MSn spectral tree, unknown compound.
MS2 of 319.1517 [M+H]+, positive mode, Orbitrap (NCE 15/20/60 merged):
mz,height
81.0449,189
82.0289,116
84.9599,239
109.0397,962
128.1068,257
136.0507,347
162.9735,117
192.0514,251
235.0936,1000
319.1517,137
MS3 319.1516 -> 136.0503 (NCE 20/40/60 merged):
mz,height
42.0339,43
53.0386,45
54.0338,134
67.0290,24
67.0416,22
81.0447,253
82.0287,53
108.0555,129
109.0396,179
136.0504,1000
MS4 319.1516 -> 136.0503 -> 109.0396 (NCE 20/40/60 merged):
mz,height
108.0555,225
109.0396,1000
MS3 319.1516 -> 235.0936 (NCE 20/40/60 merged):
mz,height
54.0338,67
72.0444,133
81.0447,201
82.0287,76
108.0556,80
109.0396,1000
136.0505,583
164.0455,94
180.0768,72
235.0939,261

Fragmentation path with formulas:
C14H19N6O3+ -(C5H8O)-> C9H11N6O2+
Assigned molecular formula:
C14H18N6O3
Inferred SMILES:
Cn1ncc2c(=O)n(CC(=O)N3CCOCC3C3CC3)nnc21
